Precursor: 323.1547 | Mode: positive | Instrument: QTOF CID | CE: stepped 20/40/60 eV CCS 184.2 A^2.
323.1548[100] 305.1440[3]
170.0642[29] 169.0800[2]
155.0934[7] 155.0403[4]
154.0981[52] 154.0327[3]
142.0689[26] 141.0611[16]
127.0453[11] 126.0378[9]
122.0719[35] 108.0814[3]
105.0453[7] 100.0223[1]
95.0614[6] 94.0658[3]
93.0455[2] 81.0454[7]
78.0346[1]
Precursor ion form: [M+H]+. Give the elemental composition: C15H22N4O2S. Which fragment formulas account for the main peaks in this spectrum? 170.0642 C8H12NOS+; 154.0981 C7H12N3O+; 142.0689 C7H12NS+; 141.0611 C7H11NS+; 127.0453 C6H9NS+; 126.0378 C6H8NS+; 122.0719 C6H8N3+; 105.0453 C6H5N2+. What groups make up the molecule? alcohol, methoxy, thiazole, pyrimidine. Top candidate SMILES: COCc1nc(C)cc(NC(CO)c2csc(C(C)C)n2)n1.
